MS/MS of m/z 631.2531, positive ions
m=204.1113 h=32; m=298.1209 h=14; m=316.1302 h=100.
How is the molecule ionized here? [2M+H]+
Formula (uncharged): C16H17N3O4
Parent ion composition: C32H35N6O8+
Peak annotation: 316.1302 C16H18N3O4+; 204.1113 C11H14N3O+
Rings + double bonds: 10
Please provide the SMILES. CCN(Cc1nc2ccccc2c(=O)[nH]1)C(=O)C1CC1C(=O)O
Putative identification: 2-{ethyl[(4-oxo-3,4-dihydroquinazolin-2-yl)methyl]carbamoyl}cyclopropane-1-carboxylic acid
Which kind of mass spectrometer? Bruker timsTOF Pro 2
CE: 40 eV
CCS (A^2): 237.6
